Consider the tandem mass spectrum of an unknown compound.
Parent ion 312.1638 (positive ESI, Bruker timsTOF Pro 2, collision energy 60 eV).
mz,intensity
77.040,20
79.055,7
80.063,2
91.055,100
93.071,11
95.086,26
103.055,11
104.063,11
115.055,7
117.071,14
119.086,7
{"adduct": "[M+H]+", "formula": "C16H25NO3S", "smiles": "CC(C)c1cccc(S(=O)(=O)NC2CCCC2(C)CO)c1", "name": "N-[2-(hydroxymethyl)-2-methylcyclopentyl]-3-(propan-2-yl)benzene-1-sulfonamide"}
